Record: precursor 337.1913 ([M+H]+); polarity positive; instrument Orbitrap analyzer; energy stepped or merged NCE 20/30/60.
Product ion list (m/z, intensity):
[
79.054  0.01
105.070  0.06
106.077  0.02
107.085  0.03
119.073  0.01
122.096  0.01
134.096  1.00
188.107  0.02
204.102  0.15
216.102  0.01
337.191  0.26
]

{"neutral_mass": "336.1838", "formula": "C21H24N2O2", "smiles": "Cc1ccc(N2CC(C(=O)Nc3ccc(C)cc3C)CC2=O)c(C)c1", "name": "N,1-bis(2,4-dimethylphenyl)-5-oxopyrrolidine-3-carboxamide"}
